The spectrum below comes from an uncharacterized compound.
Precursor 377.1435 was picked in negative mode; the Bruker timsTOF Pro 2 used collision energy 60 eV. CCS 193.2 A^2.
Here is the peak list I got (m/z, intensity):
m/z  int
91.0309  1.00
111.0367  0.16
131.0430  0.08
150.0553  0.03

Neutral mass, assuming [M-H]-: 377.1435 + 1.0073 = 378.1508 Da.
Taking C18H20F2N4O3 from the 106 candidates at 10 ppm (+1.1 ppm error, RDBE 10).
Main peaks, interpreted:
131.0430 C5H5F2N2-, loss of C13H14N2O3
111.0367 C5H4FN2-, loss of C13H15FN2O3
Fragments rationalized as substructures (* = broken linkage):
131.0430 *c1cn(C)nc1C(F)F
This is 3-(difluoromethyl)-1-methyl-N-[4-methyl-3-(morpholine-4-carbonyl)phenyl]-1H-pyrazole-4-carboxamide (C18H20F2N4O3): Cc1ccc(NC(=O)c2cn(C)nc2C(F)F)cc1C(=O)N1CCOCC1
